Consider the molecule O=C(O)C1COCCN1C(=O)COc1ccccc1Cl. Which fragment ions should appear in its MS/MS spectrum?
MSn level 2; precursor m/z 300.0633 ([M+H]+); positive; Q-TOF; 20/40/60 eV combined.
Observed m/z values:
minor, up to 5%: [75.023 [C6H3+] 132.066 [C5H10NO3+] 139.006 172.061 [C7H10NO4+] 226.063 [C11H13ClNO2+]]
moderate, 5 to 30%: [77.039 [C6H5+] 86.061 [C4H8NO+] 98.060 [C5H8NO+] 113.016 [C6H6Cl+] 116.071 [C5H10NO2+] 127.064 [C6H9NO2+] 144.066 [C6H10NO3+] 300.064 [C13H15ClNO5+]]
major, over 30%: [111.000 [C6H4Cl+] 141.011 [C7H6ClO+] 254.059 [C12H13ClNO3+]]
CCS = 163.5
